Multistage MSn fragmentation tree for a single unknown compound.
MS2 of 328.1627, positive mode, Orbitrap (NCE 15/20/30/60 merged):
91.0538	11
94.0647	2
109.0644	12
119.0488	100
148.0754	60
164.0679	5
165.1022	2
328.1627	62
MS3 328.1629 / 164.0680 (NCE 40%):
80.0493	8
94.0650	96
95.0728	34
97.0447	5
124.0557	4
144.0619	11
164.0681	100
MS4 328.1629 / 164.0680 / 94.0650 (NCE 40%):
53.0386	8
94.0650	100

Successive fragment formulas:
C16H21F3N3O+, minus C9H12N2O gives C7H9F3N+, minus CHF3 gives C6H8N+
Adduct: [M+H]+
Formula: C16H20F3N3O
Smiles: NCCc1ccc(C(=O)NCC23CNCC2(C(F)(F)F)C3)cc1
